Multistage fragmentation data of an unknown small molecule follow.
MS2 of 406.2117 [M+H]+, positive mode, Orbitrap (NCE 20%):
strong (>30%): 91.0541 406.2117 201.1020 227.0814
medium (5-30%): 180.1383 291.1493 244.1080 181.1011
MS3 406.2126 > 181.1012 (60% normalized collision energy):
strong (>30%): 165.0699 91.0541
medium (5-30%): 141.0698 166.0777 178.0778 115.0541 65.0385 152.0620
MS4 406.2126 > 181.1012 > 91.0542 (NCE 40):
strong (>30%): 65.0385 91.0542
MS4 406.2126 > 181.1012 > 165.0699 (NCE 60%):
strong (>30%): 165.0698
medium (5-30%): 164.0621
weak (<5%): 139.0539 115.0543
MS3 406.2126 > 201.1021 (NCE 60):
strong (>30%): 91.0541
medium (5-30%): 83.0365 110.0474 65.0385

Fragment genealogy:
C24H28N3O3+ -(C12H15NO2)-> C12H13N2O+
formula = C24H27N3O3
smiles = CC(C)(COCc1ccccc1)NC(=O)Nc1ccc(=O)n(Cc2ccccc2)c1
